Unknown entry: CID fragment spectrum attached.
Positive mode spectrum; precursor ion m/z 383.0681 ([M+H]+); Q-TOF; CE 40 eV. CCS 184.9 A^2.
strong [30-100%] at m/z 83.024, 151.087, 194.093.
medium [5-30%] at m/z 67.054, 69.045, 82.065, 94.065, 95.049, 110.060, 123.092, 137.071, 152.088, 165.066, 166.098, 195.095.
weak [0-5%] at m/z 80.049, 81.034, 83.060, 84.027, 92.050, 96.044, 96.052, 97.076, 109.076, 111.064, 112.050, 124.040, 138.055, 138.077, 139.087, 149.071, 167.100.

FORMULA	C16H16Cl2N4O3
SMILES	Cc1noc(C2CCCN(C(=O)C(=O)Nc3cccc(Cl)c3Cl)C2)n1
NAME	N-(2,3-dichlorophenyl)-2-[3-(3-methyl-1,2,4-oxadiazol-5-yl)piperidin-1-yl]-2-oxoacetamide
